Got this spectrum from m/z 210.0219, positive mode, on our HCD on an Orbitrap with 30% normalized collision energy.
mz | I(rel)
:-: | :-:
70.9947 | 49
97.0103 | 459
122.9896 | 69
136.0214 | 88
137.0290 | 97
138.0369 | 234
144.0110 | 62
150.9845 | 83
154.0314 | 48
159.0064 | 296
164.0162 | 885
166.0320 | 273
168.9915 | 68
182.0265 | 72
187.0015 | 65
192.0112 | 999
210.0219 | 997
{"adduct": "[M+H]+", "candidate_formulas": "C9H7NO3S (-0.2 ppm), C7HF2N5O (-1.4 ppm), C6H5F2NO5 (+5.0 ppm); 5 CHNOPSFCl formulas within 5 ppm", "formula": "C9H7NO3S", "precursor_ion": "C9H8NO3S+", "fragments": "192.0112 C9H6NO2S+, 182.0265 C8H8NO2S+, 166.0320 C8H8NOS+, 164.0162 C8H6NOS+, 138.0369 C7H8NS+, 137.0290 C7H7NS+, 136.0214 C7H6NS+", "smiles": "Cc1nc(-c2cc(C(=O)O)co2)cs1", "name": "5-(2-methyl-1,3-thiazol-4-yl)furan-3-carboxylic acid"}
